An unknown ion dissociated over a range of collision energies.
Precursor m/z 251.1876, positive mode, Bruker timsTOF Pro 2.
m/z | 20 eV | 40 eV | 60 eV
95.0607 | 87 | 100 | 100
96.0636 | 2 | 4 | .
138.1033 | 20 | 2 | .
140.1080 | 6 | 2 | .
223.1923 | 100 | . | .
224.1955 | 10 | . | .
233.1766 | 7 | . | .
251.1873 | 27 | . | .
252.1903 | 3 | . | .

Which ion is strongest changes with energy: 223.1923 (C12H23N4+) at the low end, 95.0607 (C5H7N2+) at the high end.
Q: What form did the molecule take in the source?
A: [M+H]+
Q: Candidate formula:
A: C13H22N4O
Q: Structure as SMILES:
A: CCCC1(C)C(=O)NCCN1Cc1ccn(C)n1
